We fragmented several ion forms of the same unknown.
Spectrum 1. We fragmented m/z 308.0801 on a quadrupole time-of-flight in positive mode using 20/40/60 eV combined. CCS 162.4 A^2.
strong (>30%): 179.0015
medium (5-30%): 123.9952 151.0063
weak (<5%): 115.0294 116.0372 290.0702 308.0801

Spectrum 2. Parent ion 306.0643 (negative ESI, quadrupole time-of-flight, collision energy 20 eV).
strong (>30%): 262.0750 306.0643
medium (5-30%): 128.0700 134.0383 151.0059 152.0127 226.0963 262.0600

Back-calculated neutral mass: 307.0728 from 308.0801 as [M+H]+; 307.0716 from 306.0643 as [M-H]-.
Formula: C14H14ClN3O3
Fragments: from the [M-H]- precursor, 262.0750 C13H13ClN3O-, 226.0963 C13H12N3O-, 151.0059 C7H4ClN2-, 128.0700 C6H10NO2-
Smiles: O=C(O)C1CCCN(C(=O)c2cnn3cccc(Cl)c23)C1
Name: 1-{4-chloropyrazolo[1,5-a]pyridine-3-carbonyl}piperidine-3-carboxylic acid
